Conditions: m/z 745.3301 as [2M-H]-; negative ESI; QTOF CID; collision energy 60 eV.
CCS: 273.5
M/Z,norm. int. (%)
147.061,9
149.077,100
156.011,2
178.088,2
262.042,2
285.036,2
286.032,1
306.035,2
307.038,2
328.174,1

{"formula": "C21H24FNO4", "groups": "carboxylic acid; methoxy; tertiary amine; benzene ring; aryl fluoride", "smiles": "COc1cc(OC)cc(C(C(=O)O)N2CCc3ccc(F)cc3C(C)C2)c1"}
